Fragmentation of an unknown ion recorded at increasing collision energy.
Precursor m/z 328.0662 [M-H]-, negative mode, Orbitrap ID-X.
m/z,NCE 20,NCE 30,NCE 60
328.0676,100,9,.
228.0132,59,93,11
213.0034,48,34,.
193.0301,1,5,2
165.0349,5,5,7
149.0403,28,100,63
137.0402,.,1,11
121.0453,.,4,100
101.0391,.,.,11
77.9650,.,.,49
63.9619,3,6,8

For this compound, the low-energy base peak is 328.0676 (C14H15FNO5S-) and the high-energy base peak is 121.0453 (C8H6F-).
What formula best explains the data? C14H16FNO5S. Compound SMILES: Cc1c(S(=O)(=O)NC(C(=O)O)C(C)C)oc2ccc(F)cc12.
